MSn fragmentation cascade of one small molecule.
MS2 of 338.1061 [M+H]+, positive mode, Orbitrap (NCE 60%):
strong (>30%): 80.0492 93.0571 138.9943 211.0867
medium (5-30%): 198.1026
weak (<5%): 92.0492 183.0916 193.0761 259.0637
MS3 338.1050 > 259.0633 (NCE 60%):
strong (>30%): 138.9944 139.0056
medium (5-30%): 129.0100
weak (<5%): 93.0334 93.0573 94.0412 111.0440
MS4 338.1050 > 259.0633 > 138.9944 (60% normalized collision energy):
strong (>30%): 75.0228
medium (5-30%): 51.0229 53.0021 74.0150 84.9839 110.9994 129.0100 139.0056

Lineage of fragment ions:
C19H17ClN3O+ -(C5H5N)-> C14H12ClN2O+ -(C7H8N2)-> C7H4ClO+
Q: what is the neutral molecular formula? C19H16ClN3O
Assigned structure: O=C(Nc1cccc(NCc2ccncc2)c1)c1ccccc1Cl
What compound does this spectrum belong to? 2-chloro-N-{3-[(4-pyridinylmethyl)amino]phenyl}benzamide
